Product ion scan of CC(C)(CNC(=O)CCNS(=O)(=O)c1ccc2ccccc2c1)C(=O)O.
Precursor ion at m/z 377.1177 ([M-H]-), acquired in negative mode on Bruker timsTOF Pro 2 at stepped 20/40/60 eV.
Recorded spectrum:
+++ > 30 %: [142.067, 170.082 [C8H12NO3-], 206.028 [C10H8NO2S-], 377.118 [C18H21N2O5S-]]
++ 5–30 %: [116.072 [C5H10NO2-], 277.065 [C13H13N2O3S-]]
+ ≤ 5 %: [70.031 [C3H4NO-], 191.017 [C10H7O2S-]]
CCS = 183.9
